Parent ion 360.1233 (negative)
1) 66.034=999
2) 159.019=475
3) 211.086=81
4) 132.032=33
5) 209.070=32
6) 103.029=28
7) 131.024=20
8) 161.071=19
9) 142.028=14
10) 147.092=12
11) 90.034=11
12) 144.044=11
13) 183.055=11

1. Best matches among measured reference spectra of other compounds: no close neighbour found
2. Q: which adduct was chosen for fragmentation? [M+Cl]-
3. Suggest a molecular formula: C17H19N5O2
4. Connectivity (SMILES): c1(=O)c2cc(NC(=O)CCn3cccc3)ccc2nnn1C(C)C
5. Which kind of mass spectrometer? Orbitrap ID-X
6. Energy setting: NCE 60
